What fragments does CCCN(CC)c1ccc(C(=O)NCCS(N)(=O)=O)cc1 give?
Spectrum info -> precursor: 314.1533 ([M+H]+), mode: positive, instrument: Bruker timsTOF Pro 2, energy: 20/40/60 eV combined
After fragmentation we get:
'92.050' '0.04', '94.066' '0.04', '119.074' '0.03', '120.045' '0.10', '120.081' '0.05', '122.097' '0.07', '132.045' '0.13', '133.089' '0.06', '148.077' '0.44', '162.092' '0.10', '190.124' '0.19', '256.076' '0.14', '271.100' '0.04', '272.107' '0.04', '285.116' '0.03', '314.154' '1.00'
